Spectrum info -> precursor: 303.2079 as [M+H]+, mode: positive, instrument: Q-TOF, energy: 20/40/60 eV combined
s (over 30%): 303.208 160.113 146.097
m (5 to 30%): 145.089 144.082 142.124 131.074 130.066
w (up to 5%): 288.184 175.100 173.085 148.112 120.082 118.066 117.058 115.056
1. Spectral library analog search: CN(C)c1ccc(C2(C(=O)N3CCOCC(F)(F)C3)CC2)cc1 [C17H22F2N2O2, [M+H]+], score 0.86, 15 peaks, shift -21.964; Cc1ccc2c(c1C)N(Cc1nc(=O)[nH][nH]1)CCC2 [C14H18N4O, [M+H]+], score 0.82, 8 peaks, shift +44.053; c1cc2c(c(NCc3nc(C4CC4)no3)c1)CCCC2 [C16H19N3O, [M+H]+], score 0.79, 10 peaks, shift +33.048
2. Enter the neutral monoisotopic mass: 302.1994
3. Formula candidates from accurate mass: C17H31ClO2 (-2.1 ppm), C18H26N2O2 (+4.0 ppm), C11H23FN8O (+9.1 ppm), C23H26 (-9.4 ppm); 13 CHNOPSFCl formulas within 10 ppm
4. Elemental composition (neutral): C18H26N2O2
5. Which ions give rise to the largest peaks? 160.113 C11H14N+; 146.097 C10H12N+; 145.089 C10H11N+; 144.082 C10H10N+; 142.124 C8H16NO+; 131.074 C9H9N+; 130.066 C9H8N+; 118.066 C8H8N+
6. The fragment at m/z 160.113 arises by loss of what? C7H13NO2
7. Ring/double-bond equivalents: 7
8. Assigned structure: CC1COCCN(C(=O)C2(c3ccc(N(C)C)cc3)CC2)C1
9. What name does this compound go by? N,N-dimethyl-4-[1-(6-methyl-1,4-oxazepane-4-carbonyl)cyclopropyl]aniline
